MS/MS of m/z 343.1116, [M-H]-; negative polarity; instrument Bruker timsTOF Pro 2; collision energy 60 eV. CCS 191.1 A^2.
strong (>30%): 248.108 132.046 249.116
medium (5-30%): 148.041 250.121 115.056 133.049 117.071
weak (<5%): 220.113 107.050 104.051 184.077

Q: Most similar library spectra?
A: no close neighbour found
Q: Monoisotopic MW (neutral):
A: 344.1195
Q: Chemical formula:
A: C18H20N2O3S
Q: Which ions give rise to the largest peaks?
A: 249.116 C17H15NO-, 248.108 C17H14NO-, 132.046 C8H6NO-
Q: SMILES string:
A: CNS(=O)(=O)c1ccc(NC(=O)c2ccc3c(c2)CCC3)cc1C
